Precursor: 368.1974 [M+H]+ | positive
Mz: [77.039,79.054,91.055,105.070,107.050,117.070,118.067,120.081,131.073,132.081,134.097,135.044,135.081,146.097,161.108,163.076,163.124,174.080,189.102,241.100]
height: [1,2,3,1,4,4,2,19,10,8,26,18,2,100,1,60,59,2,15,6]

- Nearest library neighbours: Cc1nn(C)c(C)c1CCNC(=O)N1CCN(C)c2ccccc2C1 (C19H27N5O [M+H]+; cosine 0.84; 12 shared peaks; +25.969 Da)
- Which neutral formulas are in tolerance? C21H25N3O3 (+1.4 ppm), C17H29F3NO2P (+3.6 ppm), C17H21N9O (+8.8 ppm); 48 CHNOPSFCl formulas within 10 ppm
- Composition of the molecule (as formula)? C21H25N3O3
- Product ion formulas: 163.124 C10H15N2+; 163.076 C10H11O2+; 146.097 C10H12N+; 134.097 C9H12N+; 120.081 C8H10N+
- Anyone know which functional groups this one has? aniline nitrogen, urea, benzene ring
- Deduced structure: CN1CCN(C(=O)NCc2cccc3c2OCCCO3)Cc2ccccc21
- Instrument: Bruker timsTOF Pro 2
- CE: 40 eV
- Collision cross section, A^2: 181.5
